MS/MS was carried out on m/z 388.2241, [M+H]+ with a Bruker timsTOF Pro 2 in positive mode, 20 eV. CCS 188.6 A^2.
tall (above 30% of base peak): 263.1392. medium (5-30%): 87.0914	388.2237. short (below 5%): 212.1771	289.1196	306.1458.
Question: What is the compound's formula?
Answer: C21H29N3O4
Question: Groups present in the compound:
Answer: amide, urea, benzene ring, piperazine
Question: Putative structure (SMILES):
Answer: O=C(CCc1ccc2c(c1)OCO2)N1CCN(C(=O)NC2CCCCC2)CC1
